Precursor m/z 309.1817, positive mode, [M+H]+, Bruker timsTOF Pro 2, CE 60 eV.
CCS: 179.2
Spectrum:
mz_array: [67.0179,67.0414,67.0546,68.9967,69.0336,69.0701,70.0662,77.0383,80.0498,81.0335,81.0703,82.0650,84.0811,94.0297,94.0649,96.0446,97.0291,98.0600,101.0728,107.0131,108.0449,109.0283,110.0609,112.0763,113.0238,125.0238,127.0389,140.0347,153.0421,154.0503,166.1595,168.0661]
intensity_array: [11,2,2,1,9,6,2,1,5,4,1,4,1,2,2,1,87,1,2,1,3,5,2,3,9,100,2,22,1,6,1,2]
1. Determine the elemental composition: C16H24N2O4
2. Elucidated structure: NC(=O)CN(CCC1CCCCC1)Cc1cc(=O)c(O)co1
